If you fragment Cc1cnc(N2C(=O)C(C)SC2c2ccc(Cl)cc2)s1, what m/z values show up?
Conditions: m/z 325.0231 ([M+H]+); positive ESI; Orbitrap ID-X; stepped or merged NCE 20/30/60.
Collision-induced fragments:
- below 5%: 44.979 / 125.016 / 154.972
- 5-30%: 73.011 / 114.037 / 141.012 / 143.027 / 210.014
- above 30% of base peak: 141.048 / 237.025 / 325.023
